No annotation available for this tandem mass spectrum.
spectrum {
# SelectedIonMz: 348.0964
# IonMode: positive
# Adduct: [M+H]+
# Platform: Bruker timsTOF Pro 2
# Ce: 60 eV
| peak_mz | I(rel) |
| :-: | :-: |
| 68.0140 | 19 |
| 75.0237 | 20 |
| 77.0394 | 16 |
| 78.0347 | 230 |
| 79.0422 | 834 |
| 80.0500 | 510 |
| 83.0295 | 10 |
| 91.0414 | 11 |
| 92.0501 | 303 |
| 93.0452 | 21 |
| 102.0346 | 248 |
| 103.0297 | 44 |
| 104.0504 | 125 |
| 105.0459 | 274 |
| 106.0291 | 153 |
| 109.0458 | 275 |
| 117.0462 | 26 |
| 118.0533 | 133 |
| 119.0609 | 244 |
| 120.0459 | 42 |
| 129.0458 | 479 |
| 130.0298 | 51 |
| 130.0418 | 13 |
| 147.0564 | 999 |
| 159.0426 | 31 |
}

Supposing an [M+H]+ ion, M works out to 348.0964 - 1.0073 = 347.0891 Da.
Taking C17H12F3N3O2 from the 89 candidates at 10 ppm (+2.8 ppm error, RDBE 12).
Identify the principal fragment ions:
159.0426 C8H6F3+, loss of C9H7N3O2
119.0609 C7H7N2+, loss of C10H6F3NO2
80.0500 C5H6N+, loss of C12H7F3N2O2
79.0422 C5H5N+, loss of C12H8F3N2O2
Our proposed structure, O=C(NC(c1ccccc1)C(F)(F)F)c1cc(-c2cccnc2)on1, matches the formula C17H12F3N3O2.
